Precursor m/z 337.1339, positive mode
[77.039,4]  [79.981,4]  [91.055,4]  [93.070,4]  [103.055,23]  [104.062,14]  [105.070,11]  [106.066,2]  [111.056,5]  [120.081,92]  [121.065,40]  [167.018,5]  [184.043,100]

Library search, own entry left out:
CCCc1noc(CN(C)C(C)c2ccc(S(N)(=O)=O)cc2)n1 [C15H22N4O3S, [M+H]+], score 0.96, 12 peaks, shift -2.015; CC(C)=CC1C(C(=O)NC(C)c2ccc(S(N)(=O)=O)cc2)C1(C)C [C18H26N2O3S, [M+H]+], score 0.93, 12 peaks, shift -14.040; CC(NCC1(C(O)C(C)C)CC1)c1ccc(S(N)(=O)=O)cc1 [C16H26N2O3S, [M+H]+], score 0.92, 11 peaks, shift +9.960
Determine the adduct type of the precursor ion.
[M+H]+
Formula:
C15H20N4O3S
Precursor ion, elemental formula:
C15H21N4O3S+
Main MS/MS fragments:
184.043 C8H10NO2S+, 167.018 C8H7O2S+, 111.056 C5H7N2O+, 105.070 C8H9+, 104.062 C8H8+, 103.055 C8H7+, 91.055 C7H7+, 77.039 C6H5+
Are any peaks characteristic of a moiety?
91.055 = benzyl/tropylium, 77.039 = phenyl
Can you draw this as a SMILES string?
CC(c1ccc(S(N)(=O)=O)cc1)N(C)Cc1nc(C2CC2)no1
MS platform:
Bruker timsTOF Pro 2
Which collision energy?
40 eV
Collision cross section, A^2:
184.9
